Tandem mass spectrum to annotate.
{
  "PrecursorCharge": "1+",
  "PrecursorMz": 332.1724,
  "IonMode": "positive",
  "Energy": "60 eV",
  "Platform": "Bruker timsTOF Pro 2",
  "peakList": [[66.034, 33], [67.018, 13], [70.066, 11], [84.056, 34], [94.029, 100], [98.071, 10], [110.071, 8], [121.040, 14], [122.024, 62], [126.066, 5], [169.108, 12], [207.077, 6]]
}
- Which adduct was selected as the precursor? [M+H]+
- Neutral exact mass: 331.1644
- Ion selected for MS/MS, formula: C16H22N5O3+
- Fragment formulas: 169.108 C7H13N4O+, 122.024 C6H4NO2+, 121.040 C6H5N2O+, 94.029 C5H4NO+, 84.056 C3H6N3+, 70.066 C4H8N+, 67.018 C4H3O+, 66.034 C4H4N+
- What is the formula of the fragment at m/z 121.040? C6H5N2O+
- Product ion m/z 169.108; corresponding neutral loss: C9H9NO2
- Formula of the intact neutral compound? C16H21N5O3
- Canonical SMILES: CC(C)Oc1cc(C(=O)N2CCOC(c3nncn3C)C2)ccn1
- Molecule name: 2-(4-methyl-4H-1,2,4-triazol-3-yl)-4-[2-(propan-2-yloxy)pyridine-4-carbonyl]morpholine
